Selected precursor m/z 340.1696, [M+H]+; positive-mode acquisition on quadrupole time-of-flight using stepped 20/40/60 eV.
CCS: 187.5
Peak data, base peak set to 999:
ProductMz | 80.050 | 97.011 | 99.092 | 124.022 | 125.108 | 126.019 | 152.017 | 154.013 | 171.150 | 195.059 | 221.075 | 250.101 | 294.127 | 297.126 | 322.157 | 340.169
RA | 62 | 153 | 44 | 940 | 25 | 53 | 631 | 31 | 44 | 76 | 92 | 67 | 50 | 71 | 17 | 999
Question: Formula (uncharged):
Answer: C16H25N3O3S
Question: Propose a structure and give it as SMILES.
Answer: CCOCC(O)CN1CCN(C(=O)c2cnc(C3CC3)s2)CC1
